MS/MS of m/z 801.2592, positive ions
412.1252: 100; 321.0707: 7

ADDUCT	[2M+Na]+
FORMULA	C20H18F3N3O2
INSTRUMENT	Bruker timsTOF Pro 2
COLLISION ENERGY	40 eV
CCS	261.1
